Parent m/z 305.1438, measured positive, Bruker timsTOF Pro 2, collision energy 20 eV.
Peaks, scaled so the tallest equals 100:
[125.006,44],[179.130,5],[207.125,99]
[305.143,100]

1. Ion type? [M+H]+
2. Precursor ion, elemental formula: C15H21N4OS+
3. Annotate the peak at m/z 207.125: C10H15N4O+
4. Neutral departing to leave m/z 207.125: C5H6S
5. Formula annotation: C15H20N4OS
6. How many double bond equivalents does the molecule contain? 8
7. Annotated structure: CCn1cnnc1C1CCN(C(=O)c2ccc(C)s2)CC1
